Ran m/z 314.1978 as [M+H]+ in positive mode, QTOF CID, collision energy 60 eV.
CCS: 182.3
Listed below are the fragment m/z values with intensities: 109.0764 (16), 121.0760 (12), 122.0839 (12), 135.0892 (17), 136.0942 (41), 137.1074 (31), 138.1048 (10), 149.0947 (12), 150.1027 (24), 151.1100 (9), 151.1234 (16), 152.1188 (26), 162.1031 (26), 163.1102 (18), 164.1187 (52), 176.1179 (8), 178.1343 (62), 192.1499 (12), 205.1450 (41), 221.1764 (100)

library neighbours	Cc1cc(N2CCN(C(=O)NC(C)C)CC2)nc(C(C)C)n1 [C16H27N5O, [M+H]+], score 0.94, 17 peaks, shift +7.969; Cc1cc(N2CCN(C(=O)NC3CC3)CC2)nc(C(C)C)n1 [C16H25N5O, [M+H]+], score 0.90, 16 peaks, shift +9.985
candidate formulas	C17H23N5O (+0.8 ppm), C13H28FNO6 (+1.5 ppm), C17H31NS2 (+2.3 ppm), C14H24FN5O2 (-2.8 ppm), C12H29FN3O3P (-8.1 ppm); 18 CHNOPSFCl formulas within 10 ppm
formula	C17H23N5O
smiles	Cc1cc(N2CCN(C(=O)c3ccc[nH]3)CC2)nc(C(C)C)n1
